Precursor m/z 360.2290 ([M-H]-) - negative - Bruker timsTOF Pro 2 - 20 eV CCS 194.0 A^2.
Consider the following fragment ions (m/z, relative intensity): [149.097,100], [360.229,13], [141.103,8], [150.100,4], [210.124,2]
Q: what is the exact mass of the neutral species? 361.2365
Identify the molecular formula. C20H31N3O3
Main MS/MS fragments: 149.097 C10H13O-; 141.103 C7H13N2O-
Which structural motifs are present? amide; urea; benzene ring; piperidine
Any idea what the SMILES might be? CC(=O)NC1CCCN(C(=O)NCCOc2cccc(C(C)(C)C)c2)C1
What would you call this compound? N-[2-(3-tert-butylphenoxy)ethyl]-3-acetamidopiperidine-1-carboxamide
